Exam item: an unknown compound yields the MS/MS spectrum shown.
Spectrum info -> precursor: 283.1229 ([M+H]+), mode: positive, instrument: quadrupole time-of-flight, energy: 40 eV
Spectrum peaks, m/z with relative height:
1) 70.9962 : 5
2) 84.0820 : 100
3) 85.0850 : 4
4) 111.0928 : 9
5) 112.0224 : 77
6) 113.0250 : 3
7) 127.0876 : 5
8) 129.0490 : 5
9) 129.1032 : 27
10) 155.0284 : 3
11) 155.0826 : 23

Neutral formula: C12H18N4O2S. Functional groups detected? lactam; urea; thiazole. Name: 3-[(2-methyl-1,3-thiazol-4-yl)methyl]-1-(2-oxoazepan-3-yl)urea. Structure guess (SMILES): Cc1nc(CNC(=O)NC2CCCCNC2=O)cs1.
